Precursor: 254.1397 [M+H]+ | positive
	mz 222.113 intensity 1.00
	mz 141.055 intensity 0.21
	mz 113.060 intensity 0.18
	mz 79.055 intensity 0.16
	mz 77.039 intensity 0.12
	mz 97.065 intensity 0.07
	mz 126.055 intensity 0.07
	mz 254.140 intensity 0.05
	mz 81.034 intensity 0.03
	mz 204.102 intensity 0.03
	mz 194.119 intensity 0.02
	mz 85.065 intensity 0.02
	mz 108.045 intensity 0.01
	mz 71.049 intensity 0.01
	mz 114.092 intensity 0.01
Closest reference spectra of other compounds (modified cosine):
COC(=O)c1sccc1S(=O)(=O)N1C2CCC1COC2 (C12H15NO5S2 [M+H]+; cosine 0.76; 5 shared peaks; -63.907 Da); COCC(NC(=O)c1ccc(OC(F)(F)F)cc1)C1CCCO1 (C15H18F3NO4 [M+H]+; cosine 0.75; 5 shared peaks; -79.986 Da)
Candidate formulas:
C14H15N5 (-1.3 ppm), C13H19NO4 (+4.0 ppm), C11H21F2NOS (+4.9 ppm), C10H23NO4S (-9.3 ppm); 11 CHNOPSFCl formulas within 10 ppm
Deduce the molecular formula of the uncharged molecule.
C13H19NO4
Molecular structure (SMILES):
COC(=O)C1CCC1C(=O)NC1CC2CCC1O2
Which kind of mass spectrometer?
Bruker timsTOF Pro 2
Collision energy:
stepped 20/40/60 eV
Collision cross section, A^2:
157.9
